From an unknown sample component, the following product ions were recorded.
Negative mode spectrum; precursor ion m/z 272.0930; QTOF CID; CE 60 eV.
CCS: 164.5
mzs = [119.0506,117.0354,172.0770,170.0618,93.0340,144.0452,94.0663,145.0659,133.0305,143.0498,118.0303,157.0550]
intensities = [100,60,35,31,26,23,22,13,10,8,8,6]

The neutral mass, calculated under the [M-H]- assumption, is 272.0930 + 1.0073 = 273.1003 Da.
25 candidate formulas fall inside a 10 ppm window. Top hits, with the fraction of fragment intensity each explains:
C15H15NO4 +0.6 ppm, 100%
C8H15N7O2S -1.9 ppm, 100%
C9H16N5O3P +4.4 ppm, 100%
Candidate C15H15NO4 preferred (+0.6 ppm, RDBE 9); candidates such as C8H15N7O2S achieve the same coverage only with more heteroatom kinds.
Fragment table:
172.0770 C11H10NO-, loss of C4H4O3
170.0618 C11H8NO-, loss of C4H6O3
119.0506 C8H7O-, loss of C7H7NO3
117.0354 C8H5O-, loss of C7H9NO3
93.0340 C6H5O-, loss of C9H9NO3
Structural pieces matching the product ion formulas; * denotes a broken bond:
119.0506 *c1coc2ccccc12
117.0354 *c1coc2ccccc12
Identified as (2R)-1-(1-benzofuran-3-carbonyl)piperidine-2-carboxylic acid (C15H15NO4); SMILES: C1CCCN(C(=O)c2coc3ccccc23)C1C(=O)O
